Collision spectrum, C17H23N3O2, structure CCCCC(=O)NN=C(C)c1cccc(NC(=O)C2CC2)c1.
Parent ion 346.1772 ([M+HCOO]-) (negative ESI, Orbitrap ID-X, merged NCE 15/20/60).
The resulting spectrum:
strong (>30%): 185.071 [C11H9N2O-] 300.172 [C17H22N3O2-]
medium (5-30%): 44.998 148.087 [C8H10N3-] 201.102 [C12H13N2O-]
weak (<5%): 100.076 [C5H10NO-] 133.076 [C8H9N2-] 216.113 [C12H14N3O-]
